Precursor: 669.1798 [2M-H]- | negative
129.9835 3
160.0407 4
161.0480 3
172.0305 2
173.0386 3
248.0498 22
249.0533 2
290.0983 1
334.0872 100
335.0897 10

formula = C15H17N3O4S
fragments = 248.0498 C11H10N3O2S-, 160.0407 C9H6NO2-
smiles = CC(C)n1cnc(S(=O)(=O)N2CCc3c(C(=O)O)cccc32)c1
name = 1-{[1-(propan-2-yl)-1H-imidazol-4-yl]sulfonyl}-2,3-dihydro-1H-indole-4-carboxylic acid
instrument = Bruker timsTOF Pro 2
collision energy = 20/40/60 eV combined
ccs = 237.8
